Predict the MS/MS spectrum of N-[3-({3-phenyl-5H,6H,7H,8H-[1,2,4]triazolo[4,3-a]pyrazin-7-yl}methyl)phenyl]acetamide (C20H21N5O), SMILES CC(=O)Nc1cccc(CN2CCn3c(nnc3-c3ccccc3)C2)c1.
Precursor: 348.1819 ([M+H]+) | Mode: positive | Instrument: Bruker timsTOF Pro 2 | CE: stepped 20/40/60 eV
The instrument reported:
[77.039,5] C6H5+;
[79.055,4] C6H7+;
[104.050,5] C7H6N+;
[106.066,49] C7H8N+;
[130.067,4] C9H8N+;
[148.077,37] C9H10NO+;
[172.088,11] C10H10N3+;
[199.097,6];
[201.115,6] C11H13N4+;
[306.172,25] C18H20N5+;
[330.172,9] C20H20N5+;
[348.182,100] C20H22N5O+
Ion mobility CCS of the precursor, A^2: 178.3
